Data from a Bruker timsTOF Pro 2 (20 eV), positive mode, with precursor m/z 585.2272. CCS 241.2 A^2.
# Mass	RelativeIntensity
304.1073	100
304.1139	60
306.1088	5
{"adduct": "[2M+Na]+", "formula": "C13H19N3O2S", "precursor_ion": "C26H38N6NaO4S2+"}
